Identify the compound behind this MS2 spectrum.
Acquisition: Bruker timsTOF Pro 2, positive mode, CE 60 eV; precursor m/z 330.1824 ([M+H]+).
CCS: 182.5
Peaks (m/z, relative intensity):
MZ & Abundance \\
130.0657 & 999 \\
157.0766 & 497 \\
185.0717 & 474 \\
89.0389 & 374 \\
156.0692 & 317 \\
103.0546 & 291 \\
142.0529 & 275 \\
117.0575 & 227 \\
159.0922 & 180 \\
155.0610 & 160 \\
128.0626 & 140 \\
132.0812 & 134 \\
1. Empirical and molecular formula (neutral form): C18H23N3O3
2. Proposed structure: COCC1(NC(=O)c2ccc(-n3cccn3)c(C)c2)CCOCC1
